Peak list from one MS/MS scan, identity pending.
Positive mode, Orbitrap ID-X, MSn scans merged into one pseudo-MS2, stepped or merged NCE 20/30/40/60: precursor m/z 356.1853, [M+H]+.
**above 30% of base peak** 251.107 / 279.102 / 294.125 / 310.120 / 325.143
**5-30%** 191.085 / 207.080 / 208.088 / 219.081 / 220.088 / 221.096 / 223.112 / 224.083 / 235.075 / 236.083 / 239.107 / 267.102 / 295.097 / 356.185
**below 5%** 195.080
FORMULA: C21H25NO4
NAME: Glaucine
SMILES: COc1cc2c(cc1OC)-c1c(OC)c(OC)cc3c1C(C2)N(C)CC3
REPORTED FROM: Glaucium flavum, Berberis integerrima, Berberis nummularia, Liriodendron tulipifera and 43 more
